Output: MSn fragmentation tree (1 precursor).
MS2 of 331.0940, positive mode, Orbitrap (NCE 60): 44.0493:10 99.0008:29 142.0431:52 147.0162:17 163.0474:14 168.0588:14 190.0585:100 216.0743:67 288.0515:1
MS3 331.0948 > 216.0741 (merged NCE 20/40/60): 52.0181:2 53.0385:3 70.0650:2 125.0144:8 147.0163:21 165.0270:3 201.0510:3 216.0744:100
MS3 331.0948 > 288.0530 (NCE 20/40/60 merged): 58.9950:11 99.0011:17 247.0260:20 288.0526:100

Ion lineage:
C12H14F3N6S+ -(C3H5N3S)-> C9H9F3N3+
C12H14F3N6S+ -(C2H5N)-> C10H9F3N5S+
What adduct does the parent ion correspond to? [M+H]+
Elemental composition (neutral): C12H13F3N6S
Top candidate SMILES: Cc1nnc(N2CCN(c3cc(C(F)(F)F)ncn3)CC2)s1
